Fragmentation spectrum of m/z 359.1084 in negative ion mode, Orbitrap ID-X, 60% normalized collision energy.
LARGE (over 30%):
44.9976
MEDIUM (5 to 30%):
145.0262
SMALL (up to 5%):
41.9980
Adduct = [M+Cl]-
Formula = C18H17FN4O
